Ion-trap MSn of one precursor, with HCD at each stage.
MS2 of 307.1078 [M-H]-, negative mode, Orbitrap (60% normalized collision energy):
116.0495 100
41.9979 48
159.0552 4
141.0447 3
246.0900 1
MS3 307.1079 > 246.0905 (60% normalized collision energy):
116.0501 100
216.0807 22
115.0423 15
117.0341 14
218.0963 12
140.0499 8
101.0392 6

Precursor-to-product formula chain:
C18H15N2O3- -(CH3NO2)-> C17H12NO-
Question: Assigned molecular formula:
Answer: C18H16N2O3
Question: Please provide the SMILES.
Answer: O=C(NC(Cc1ccccc1)C(=O)O)c1cc2ccccc2[nH]1
